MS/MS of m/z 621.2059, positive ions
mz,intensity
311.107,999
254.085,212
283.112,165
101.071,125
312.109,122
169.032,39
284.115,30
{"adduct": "[2M+H]+", "formula": "C14H18N2O4S", "rdbe": "7", "groups": "amide; lactam; sulfone; benzene ring; piperazine", "smiles": "Cc1ccc(S(=O)(=O)CC(=O)N2CCNC(=O)C2)cc1C", "instrument": "Bruker timsTOF Pro 2", "collision_energy": "stepped 20/40/60 eV", "ccs": "236.5"}
